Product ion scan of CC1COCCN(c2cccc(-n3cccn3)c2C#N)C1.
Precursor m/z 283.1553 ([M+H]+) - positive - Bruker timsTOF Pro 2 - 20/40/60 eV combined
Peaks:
- BIG PEAKS (above 30% of base peak): 283.1560 [C16H19N4O+], 211.0986 [C12H11N4+], 184.0868 [C11H10N3+], 170.0722 [C10H8N3+]
- MID-SIZE PEAKS (5-30%): 241.1091 [C13H13N4O+], 197.0848 [C11H9N4+], 142.0542 [C9H6N2+], 143.0604 [C9H7N2+], 183.0809, 116.0499, 144.0672 [C9H8N2+], 196.0862 [C12H10N3+], 156.0661, 182.0761, 266.1298 [C16H16N3O+], 155.0620 [C10H7N2+]
